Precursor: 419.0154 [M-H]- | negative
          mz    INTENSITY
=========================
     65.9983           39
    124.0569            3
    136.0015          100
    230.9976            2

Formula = C16H12F4N2O3S2
Smiles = FC(F)(F)c1cc(-c2cc(S(=O)(=O)Nc3ccc(F)cc3C)c(C)s2)no1
Instrument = Orbitrap ID-X
Collision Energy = 60% (normalized)
